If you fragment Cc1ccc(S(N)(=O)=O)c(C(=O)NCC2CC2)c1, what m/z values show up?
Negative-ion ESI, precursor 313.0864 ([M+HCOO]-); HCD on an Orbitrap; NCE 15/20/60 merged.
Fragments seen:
61.9705/10(NOS-) 63.9623/3(O2S-) 79.9811/62(H2NO2S-) 170.0285/2(C7H8NO2S-) 267.0808/100(C12H15N2O3S-)
